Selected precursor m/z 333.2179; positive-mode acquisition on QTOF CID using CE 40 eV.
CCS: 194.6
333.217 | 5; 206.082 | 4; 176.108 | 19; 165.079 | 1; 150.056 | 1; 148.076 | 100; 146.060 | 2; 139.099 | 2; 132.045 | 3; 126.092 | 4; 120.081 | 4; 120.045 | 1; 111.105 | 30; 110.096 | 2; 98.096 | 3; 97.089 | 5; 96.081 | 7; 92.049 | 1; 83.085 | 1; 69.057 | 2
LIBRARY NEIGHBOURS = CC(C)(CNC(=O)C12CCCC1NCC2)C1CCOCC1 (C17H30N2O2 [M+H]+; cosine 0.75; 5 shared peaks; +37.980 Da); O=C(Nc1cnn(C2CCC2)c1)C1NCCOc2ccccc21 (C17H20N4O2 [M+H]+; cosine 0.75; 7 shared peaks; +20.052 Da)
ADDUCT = [M+H]+
CANDIDATE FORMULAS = C19H28N2O3 (+1.9 ppm), C17H33O4P (-3.1 ppm), C19H28F4 (-6.3 ppm), C17H27F3N2O (+9.3 ppm), C16H29F5O (-9.7 ppm); 19 CHNOPSFCl formulas within 10 ppm
FORMULA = C19H28N2O3
FRAGMENTS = 206.082 C11H12NO3+, 176.108 C11H14NO+, 148.076 C9H10NO+, 126.092 C7H12NO+, 120.081 C8H10N+, 111.105 C7H13N+, 97.089 C6H11N+, 96.081 C6H10N+
SMILES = CCN(CC)c1ccc(C(=O)OCC(=O)N2CCC(C)CC2)cc1
